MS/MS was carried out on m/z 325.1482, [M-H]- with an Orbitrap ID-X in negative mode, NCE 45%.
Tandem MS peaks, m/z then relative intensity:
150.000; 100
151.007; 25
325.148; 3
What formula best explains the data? C18H22N4S
The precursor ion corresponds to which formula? C18H21N4S-
Groups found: thioether, benzene ring, imidazole, pyrimidine
Identify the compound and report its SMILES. Cc1cc(C(C)(C)C)cc(C)c1CSc1ncnc2nc[nH]c12
